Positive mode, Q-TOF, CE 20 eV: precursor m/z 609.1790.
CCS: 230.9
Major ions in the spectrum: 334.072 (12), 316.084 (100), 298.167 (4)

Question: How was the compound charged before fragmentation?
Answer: [2M+Na]+
Question: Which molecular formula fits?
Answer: C12H15N5O2S
Question: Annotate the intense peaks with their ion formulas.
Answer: 316.084 C12H15N5NaO2S+
Question: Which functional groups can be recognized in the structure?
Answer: amide; thiophene
Question: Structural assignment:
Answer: CNC(=O)C(C)NC(=O)c1cn(Cc2cccs2)nn1
